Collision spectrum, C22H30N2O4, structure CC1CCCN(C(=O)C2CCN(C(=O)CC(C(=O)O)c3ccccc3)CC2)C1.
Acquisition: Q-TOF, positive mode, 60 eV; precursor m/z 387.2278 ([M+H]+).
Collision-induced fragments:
194.1543 100 C12H20NO+
100.1121 89 C6H14N+
107.0493 68 C7H7O+
103.0542 68 C8H7+
131.0499 65 C9H7O+
112.0762 56 C6H10NO+
79.0544 42 C6H7+
84.0811 39 C5H10N+
CCS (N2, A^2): 195.3
